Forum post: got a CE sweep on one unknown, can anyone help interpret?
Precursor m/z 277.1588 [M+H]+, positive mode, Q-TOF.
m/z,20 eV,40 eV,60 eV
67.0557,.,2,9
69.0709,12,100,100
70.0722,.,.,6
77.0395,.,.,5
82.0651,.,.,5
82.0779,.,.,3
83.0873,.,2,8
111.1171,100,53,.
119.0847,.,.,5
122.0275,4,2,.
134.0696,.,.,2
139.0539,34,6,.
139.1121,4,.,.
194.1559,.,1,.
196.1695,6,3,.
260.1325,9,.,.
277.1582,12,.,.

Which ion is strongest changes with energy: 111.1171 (C8H15+) at the low end, 69.0709 (C5H9+) at the high end.
Q: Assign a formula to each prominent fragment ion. 111.1171 C8H15+, 69.0709 C5H9+. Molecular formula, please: C12H24N2O3S. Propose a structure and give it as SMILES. CCC1CCC(C(=O)NCC(C)S(N)(=O)=O)CC1.
